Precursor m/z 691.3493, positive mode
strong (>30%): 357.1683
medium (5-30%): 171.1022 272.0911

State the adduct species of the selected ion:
[2M+Na]+
Deduce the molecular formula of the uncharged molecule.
C20H22N4O
Top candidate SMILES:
CC(C)(C)c1ccc(NC(=O)c2cn(Cc3ccccc3)nn2)cc1
Which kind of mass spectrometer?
Bruker timsTOF Pro 2
Which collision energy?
60 eV
CCS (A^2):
287.8
